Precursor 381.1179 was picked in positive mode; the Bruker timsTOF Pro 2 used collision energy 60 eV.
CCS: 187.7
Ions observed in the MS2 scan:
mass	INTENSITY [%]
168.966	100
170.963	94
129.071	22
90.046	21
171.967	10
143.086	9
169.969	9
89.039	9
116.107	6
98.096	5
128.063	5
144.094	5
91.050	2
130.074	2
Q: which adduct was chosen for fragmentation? [M+H]+. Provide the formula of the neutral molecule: C18H25BrN2O2. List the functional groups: alcohol, urea, benzene ring, piperidine, aryl bromide. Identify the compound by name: N-[(4-bromophenyl)(cyclobutyl)methyl]-4-(hydroxymethyl)piperidine-1-carboxamide. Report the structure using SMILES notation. O=C(NC(c1ccc(Br)cc1)C1CCC1)N1CCC(CO)CC1.
